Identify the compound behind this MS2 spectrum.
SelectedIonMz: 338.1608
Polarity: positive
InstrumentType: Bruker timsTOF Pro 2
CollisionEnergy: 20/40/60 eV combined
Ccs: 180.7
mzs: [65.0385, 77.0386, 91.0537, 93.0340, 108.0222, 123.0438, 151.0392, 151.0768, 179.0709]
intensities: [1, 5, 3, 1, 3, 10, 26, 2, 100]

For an [M+H]+ ion, the uncharged species has mass 338.1608 - 1.0073 = 337.1535 Da.
Accurate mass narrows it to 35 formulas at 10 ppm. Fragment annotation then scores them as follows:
C18H19N5O2 -1.0 ppm, 100%
C17H23NO6 +2.9 ppm, 100%
C15H20FN5O3 -4.4 ppm, 100%
Fragment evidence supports C17H23NO6 and C18H19N5O2 equally; accepted formula C17H23NO6 at +2.9 ppm with RDBE 7.
Going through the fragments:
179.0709 C10H11O3+, loss of C7H13NO3
151.0392 C8H7O3+, loss of C9H17NO3
123.0438 C7H7O2+, loss of C10H17NO4
77.0386 C6H5+, loss of C11H19NO6; phenyl
Explained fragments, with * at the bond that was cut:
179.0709 *C(=O)c1ccc(OC)c(OCC)c1
151.0392 *Oc1cc(C(*)=O)ccc1OC
123.0438 *Oc1cc(*)ccc1OC
The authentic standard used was 2-[1-(3-ethoxy-4-methoxyphenyl)-N-(oxan-4-yl)formamido]acetic acid, C17H23NO6, SMILES CCOc1cc(C(=O)N(CC(=O)O)C2CCOCC2)ccc1OC.
